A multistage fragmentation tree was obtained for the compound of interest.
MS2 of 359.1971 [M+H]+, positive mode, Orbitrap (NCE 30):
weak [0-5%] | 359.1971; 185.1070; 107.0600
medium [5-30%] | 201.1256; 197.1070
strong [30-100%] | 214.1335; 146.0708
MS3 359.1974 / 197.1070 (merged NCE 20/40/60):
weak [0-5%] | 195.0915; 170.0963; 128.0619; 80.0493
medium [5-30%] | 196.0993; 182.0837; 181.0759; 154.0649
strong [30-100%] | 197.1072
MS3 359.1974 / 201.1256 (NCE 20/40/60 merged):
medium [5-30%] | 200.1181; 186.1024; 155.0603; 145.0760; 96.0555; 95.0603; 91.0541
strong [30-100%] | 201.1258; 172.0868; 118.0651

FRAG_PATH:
C21H23N6+, minus C8H10N4 gives C13H13N2+
C21H23N6+, minus C9H8N3 gives C12H15N3+
So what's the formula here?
C21H22N6
Predicted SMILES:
CCc1c(NCc2ncnn2-c2ccccc2)cnn1-c1ccccc1C
Compound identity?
5-ethyl-1-(2-methylphenyl)-N-[(1-phenyl-1H-1,2,4-triazol-5-yl)methyl]-1H-pyrazol-4-amine
